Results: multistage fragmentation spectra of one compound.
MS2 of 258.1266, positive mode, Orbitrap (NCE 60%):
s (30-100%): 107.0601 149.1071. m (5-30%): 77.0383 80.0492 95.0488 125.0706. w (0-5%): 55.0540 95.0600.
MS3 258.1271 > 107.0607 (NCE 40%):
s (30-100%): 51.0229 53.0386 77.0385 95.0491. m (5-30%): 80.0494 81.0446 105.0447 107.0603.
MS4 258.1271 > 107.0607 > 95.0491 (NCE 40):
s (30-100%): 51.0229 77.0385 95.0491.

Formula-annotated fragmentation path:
C11H20N3O2S+ -(C5H13NO2S)-> C6H7N2+
- Precursor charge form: [M+H]+
- Provide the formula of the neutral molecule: C11H19N3O2S
- Suggested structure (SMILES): CCS(=O)(=O)NC(C)c1cc2n(n1)CCCC2
